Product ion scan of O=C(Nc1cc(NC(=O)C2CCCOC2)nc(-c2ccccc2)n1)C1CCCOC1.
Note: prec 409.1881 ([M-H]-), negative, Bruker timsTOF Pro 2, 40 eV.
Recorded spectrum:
**minor** 144.057
**moderate** 197.083 [C11H9N4-], 409.189 [C22H25N4O4-]
**major** 185.083 [C10H9N4-], 297.136 [C16H17N4O2-]
